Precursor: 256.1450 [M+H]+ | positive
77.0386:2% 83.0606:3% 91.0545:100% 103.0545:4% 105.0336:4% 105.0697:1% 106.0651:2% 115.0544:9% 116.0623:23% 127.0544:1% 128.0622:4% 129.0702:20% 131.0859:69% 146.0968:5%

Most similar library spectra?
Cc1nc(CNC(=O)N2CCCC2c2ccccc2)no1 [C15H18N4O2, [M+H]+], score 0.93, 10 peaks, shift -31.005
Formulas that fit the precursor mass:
C15H17N3O (+2.2 ppm), C12H18FN3O2 (-2.3 ppm), C14H22ClNO (-5.0 ppm), C11H23ClFNO2 (-9.5 ppm); 11 CHNOPSFCl formulas within 10 ppm
Which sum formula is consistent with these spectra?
C15H17N3O
Deduce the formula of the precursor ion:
C15H18N3O+
Major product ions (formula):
131.0859 C10H11+, 129.0702 C10H9+, 116.0623 C9H8+, 115.0544 C9H7+, 91.0545 C7H7+
Fingerprint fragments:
91.0545 = benzyl/tropylium, 77.0386 = phenyl
Proposed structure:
c1ccc(C2CCCN2c2nc(C3CC3)no2)cc1
Instrument:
Bruker timsTOF Pro 2
Energy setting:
40 eV
CCS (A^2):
155.3
